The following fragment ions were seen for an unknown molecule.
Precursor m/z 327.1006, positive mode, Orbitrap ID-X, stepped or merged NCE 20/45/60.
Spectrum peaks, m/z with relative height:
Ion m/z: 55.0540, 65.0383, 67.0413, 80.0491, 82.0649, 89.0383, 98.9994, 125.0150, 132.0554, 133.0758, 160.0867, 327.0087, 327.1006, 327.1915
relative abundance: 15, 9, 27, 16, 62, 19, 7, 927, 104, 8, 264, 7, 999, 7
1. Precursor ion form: [M+H]+
2. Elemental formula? C17H15ClN4O
3. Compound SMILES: O=C(NCc1ccc(Cl)cc1)c1ccc2nc(C3CC3)cn2n1
